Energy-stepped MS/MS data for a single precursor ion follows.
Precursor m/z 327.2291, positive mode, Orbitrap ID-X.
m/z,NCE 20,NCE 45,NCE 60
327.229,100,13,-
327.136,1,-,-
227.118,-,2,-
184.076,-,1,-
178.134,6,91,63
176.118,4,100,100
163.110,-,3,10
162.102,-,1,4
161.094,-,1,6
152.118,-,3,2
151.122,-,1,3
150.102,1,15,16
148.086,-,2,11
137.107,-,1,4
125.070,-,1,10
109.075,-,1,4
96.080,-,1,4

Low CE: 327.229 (C18H27N6+) most intense. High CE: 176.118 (C10H14N3+) most intense.
Adduct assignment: [M+H]+
What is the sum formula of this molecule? C18H26N6
Structure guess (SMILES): CCc1c(C)nc(C)nc1N1CCN(c2nc(C)cc(C)n2)CC1
